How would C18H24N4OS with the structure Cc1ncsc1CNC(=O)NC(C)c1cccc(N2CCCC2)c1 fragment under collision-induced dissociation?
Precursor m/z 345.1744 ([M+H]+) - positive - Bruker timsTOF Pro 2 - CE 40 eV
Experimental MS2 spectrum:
233.1531   2 / 217.1348   15 / 189.1397   2 / 175.0878   4 / 174.1288   100 / 172.1128   13 / 155.0282   13 / 132.0814   6 / 112.0223   4 / 100.0221   2
